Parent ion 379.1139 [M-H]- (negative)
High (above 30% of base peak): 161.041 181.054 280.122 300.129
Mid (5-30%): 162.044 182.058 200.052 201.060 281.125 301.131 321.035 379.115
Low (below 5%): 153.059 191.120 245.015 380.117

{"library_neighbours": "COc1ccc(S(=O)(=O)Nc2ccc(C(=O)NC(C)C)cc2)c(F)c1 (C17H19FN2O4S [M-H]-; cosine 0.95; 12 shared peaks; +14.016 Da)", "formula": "C18H21FN2O4S", "fragments": "321.035 C14H10FN2O4S-", "groups": "amide, methoxy, aniline nitrogen, sulfonamide, benzene ring, aryl fluoride", "smiles": "COc1ccc(S(=O)(=O)Nc2ccc(C(=O)NCC(C)C)cc2)c(F)c1", "name": "4-(2-fluoro-4-methoxybenzenesulfonamido)-N-(2-methylpropyl)benzamide", "instrument": "Bruker timsTOF Pro 2", "collision_energy": "40 eV", "ccs": "198.4"}
